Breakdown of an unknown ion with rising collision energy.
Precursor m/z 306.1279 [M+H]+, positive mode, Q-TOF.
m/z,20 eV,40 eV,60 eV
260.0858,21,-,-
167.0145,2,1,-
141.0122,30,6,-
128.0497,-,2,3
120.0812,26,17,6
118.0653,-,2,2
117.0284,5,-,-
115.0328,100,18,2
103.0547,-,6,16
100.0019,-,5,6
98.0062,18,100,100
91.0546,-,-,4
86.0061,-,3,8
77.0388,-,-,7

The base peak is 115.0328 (C4H7N2S+) when the collision energy is low and 98.0062 (C4H4NS+) when it is high.
1. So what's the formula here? C15H19N3O2S
2. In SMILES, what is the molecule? CCOC(CNC(=O)NCc1nccs1)c1ccccc1
